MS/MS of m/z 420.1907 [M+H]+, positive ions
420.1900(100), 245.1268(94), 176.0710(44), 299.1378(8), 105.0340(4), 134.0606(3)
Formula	C22H24F3N3O2
Precursor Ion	C22H25F3N3O2+
Fragments	299.1378 C15H18F3N2O+; 245.1268 C12H16F3N2+; 176.0710 C10H10NO2+
Smiles	O=C(NCCC(=O)N1CCN(Cc2cccc(C(F)(F)F)c2)CC1)c1ccccc1
Instrument	Bruker timsTOF Pro 2
Collision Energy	20 eV
